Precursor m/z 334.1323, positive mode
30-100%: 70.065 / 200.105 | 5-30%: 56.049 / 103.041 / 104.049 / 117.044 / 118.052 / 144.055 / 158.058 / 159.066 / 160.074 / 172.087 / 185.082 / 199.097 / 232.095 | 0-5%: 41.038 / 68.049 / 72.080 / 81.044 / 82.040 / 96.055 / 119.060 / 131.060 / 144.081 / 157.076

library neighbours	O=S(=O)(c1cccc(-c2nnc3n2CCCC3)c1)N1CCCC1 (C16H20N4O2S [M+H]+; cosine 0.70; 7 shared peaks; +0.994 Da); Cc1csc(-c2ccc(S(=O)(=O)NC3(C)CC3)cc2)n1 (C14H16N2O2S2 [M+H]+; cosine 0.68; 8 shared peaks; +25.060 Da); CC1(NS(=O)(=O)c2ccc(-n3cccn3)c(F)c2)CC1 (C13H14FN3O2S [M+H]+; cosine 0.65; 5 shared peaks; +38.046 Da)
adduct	[M+H]+
candidate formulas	C12H17F2N5O4 (+0.5 ppm), C12H25F2NO3S2 (+1.9 ppm), C15H19N5O2S (-2.8 ppm), C16H25Cl2NO2 (-3.6 ppm), C14H24Cl2F3N (+3.7 ppm); 27 CHNOPSFCl formulas within 5 ppm
formula	C15H19N5O2S
diagnostic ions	70.065 = pyrrolinium (proline/pyrrolidine immonium)
groups	sulfonamide, benzene ring, pyrrolidine
smiles	O=S(=O)(c1cccc(-c2nc(NCC=C)n[nH]2)c1)N1CCCC1
name	N-(prop-2-en-1-yl)-5-[3-(pyrrolidine-1-sulfonyl)phenyl]-4H-1,2,4-triazol-3-amine
instrument	Orbitrap ID-X
collision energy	NCE 60%
